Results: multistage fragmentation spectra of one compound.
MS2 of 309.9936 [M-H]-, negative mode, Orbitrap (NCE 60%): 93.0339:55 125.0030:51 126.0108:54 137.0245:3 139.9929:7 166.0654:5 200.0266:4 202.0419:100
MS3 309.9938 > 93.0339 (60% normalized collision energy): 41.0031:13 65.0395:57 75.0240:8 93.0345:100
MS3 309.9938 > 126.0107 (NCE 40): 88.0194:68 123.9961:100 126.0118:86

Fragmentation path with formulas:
C13H9ClNO4S- -(C7H4ClNO3S)-> C6H5O-
C13H9ClNO4S- -(C7H4O4S)-> C6H5ClN-
Neutral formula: C13H10ClNO4S
Q: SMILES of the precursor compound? O=C(O)c1ccc(S(=O)(=O)Nc2ccc(Cl)cc2)cc1
